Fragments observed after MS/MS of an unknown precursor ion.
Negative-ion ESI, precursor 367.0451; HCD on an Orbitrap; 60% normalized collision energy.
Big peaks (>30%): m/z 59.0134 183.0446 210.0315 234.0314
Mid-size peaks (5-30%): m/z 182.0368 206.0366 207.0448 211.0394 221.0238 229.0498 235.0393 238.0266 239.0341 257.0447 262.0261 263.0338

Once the [M-H]- adduct is accounted for, M = 367.0451 + 1.0073 = 368.0524 Da.
Formula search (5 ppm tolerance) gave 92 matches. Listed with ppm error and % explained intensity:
C13H13N4O7P +0.5 ppm, 100%
C17H14F2O5S -1.7 ppm, 100%
C12H9FN6O7 +1.9 ppm, 98%
C8H16F3N4O5PS -2.0 ppm, 100%
C19H12O8 -2.3 ppm, 100%
Tied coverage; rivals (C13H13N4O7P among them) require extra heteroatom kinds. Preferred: C19H12O8, -2.3 ppm, RDBE 14.
Proposed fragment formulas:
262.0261 C16H6O4-, loss of C3H5O4
257.0447 C14H9O5-, loss of C5H2O3
239.0341 C14H7O4-, loss of C5H4O4
238.0266 C14H6O4-, loss of C5H5O4
234.0314 C15H6O3-, loss of C4H5O5
206.0366 C14H6O2-, loss of C5H5O6
59.0134 C2H3O2-, loss of C17H8O6; acetate or sugar cross-ring ion
Which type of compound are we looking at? Anthracenecarboxylic acids and derivatives
Thus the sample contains Diacerein (C19H12O8), drawn as CC(=O)Oc1cccc2c1C(=O)c1c(OC(C)=O)cc(C(=O)O)cc1C2=O.
